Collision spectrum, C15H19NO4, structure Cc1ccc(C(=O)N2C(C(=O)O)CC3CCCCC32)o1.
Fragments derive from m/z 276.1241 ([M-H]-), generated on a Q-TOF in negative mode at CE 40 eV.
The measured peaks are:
       mz Abundance
   67.017         7
   81.034       100
   84.046        10
  143.089        19
  190.125        33
  232.135        95
